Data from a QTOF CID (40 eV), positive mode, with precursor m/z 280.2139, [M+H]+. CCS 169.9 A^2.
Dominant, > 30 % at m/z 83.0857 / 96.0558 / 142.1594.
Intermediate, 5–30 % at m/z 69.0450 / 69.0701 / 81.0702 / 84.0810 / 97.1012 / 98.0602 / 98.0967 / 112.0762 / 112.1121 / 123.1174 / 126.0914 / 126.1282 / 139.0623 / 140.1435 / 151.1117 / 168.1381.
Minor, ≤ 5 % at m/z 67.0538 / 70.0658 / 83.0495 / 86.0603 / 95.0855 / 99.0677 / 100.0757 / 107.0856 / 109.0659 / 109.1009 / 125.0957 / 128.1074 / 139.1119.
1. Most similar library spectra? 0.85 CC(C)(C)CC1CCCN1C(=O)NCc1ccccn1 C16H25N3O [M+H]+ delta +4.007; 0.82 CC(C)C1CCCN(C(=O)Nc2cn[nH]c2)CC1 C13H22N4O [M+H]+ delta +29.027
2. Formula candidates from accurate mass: C11H26FN5O2 (-1.5 ppm), C14H25N5O (+2.6 ppm), C13H30ClN3O (-4.0 ppm), C13H29NO5 (+7.3 ppm), C11H29N5OS (-9.5 ppm); 6 CHNOPSFCl formulas within 10 ppm
3. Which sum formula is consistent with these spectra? C14H25N5O
4. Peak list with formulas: 142.1594 C9H20N+, 126.0914 C7H12NO+, 96.0558 C4H6N3+, 83.0857 C6H11+, 69.0701 C5H9+
5. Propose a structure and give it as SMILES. Cn1cnc(CNC(=O)N2CCCC(C(C)C)CC2)n1
